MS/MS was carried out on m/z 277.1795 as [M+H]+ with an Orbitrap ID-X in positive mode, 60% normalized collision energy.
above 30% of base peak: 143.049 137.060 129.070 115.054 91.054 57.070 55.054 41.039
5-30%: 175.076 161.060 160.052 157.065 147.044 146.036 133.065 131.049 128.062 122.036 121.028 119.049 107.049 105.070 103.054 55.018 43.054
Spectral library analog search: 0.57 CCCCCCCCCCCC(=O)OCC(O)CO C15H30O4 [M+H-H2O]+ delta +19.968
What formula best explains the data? C17H24O3
Annotated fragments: 137.060 C8H9O2+; 115.054 C9H7+; 57.070 C4H9+
Structure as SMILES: CCCCCCCC(=O)C=Cc1ccc(O)c(OC)c1
